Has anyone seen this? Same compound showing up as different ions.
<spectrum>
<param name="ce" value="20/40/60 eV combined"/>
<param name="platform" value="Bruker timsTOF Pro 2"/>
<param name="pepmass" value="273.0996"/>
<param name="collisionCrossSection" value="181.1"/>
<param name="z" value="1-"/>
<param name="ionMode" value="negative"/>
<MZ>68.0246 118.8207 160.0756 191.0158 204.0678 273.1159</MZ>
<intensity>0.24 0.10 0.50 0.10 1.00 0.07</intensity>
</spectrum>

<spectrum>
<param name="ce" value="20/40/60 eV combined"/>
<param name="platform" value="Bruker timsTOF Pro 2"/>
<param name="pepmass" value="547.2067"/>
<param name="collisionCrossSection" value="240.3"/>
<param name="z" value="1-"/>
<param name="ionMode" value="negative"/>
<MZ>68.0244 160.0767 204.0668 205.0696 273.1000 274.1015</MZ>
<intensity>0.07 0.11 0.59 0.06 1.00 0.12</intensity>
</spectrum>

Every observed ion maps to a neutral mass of 274.1069 from 273.0996 as [M-H]-; 274.1070 from 547.2067 as [2M-H]-.
FORMULA	C13H14N4O3
FRAGMENTS	from the [M-H]- precursor, 204.0678 C11H10NO3-, 160.0756 C10H10NO-, 68.0246 C2H2N3-
SMILES	C(=O)(O)c1cccc(CNC(=O)CCn2cncn2)c1
